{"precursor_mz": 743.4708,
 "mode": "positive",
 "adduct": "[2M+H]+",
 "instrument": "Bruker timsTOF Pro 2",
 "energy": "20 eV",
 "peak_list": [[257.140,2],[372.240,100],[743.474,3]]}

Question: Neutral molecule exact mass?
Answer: 371.2321
Question: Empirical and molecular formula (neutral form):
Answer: C20H29N5O2
Question: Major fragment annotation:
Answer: 372.240 C20H30N5O2+
Question: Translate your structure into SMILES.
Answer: CC(C)(C)n1cc(CNc2ccc(C(=O)N3CCC(CO)CC3)cc2)nn1
Question: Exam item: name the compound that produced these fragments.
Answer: [1-(4-{[(1-tert-butyl-1H-1,2,3-triazol-4-yl)methyl]amino}benzoyl)piperidin-4-yl]methanol
